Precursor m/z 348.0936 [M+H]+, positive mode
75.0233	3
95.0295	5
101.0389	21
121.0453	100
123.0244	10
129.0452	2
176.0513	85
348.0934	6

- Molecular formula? C15H14FN5O2S
- Identify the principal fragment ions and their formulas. 176.0513 C10H7FNO+; 95.0295 C6H4F+
- What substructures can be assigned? amide; thioether; benzene ring; aryl fluoride
- Translate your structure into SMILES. Cc1nnc(SCc2ncc(-c3cccc(F)c3)o2)n1CC(N)=O
- Instrument: Bruker timsTOF Pro 2
- Which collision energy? 20/40/60 eV combined
- Collision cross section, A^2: 182.9
